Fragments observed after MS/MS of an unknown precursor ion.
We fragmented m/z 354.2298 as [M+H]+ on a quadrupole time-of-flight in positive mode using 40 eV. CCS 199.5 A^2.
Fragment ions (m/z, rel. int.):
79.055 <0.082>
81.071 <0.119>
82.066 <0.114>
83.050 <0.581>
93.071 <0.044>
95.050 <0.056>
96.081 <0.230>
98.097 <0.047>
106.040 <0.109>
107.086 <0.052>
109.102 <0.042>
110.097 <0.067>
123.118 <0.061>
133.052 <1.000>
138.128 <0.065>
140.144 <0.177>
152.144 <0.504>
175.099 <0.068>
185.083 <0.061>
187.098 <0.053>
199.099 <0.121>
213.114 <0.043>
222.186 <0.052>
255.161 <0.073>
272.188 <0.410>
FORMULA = C20H27N5O
SMILES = C1CN(C(=O)C2CC2C)CCC12CN(c1cnc(C#N)cn1)C2C(C)C
